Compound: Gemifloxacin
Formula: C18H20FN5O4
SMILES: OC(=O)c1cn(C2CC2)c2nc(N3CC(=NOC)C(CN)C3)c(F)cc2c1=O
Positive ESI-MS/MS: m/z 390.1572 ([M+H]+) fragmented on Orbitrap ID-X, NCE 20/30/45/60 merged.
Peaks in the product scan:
56.049[65] (C3H6N+)
83.060[88] (C4H7N2+)
95.060[45] (C5H7N2+)
175.067[16] (C10H8FN2+)
204.057[19] (C10H7FN3O+)
225.077[14]
232.088[26] (C12H11FN3O+)
244.075[27]
251.092[14] (C14H11N4O+)
264.078[34] (C12H11FN3O3+)
265.108[26] (C15H13N4O+)
266.116[17]
276.078[100] (C13H11FN3O3+)
285.115[43] (C15H14FN4O+)
286.122[17]
313.133[61]
328.120[18] (C16H15FN5O2+)
329.105[41] (C16H14FN4O3+)
330.112[37]
390.157[84] (C18H21FN5O4+)
